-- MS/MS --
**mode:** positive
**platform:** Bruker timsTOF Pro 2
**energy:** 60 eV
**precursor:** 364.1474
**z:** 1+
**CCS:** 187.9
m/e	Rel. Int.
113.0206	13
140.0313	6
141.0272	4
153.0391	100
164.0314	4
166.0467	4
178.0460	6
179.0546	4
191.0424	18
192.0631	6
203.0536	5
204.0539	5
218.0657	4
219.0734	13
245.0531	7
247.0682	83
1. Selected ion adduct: [M+H]+
2. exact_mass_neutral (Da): 363.1394
3. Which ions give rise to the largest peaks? 247.0682 C13H9F2N2O+; 245.0531 C13H7F2N2O+; 219.0734 C12H9F2N2+; 191.0424 C10H5F2N2+; 113.0206 C6H3F2+
4. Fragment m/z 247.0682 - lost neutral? C5H11NO2
5. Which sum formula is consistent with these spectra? C18H19F2N3O3
6. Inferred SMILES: C1COC(CNC(=O)c2nn(-c3ccc(F)c(F)c3)c3c2CCC3)CO1
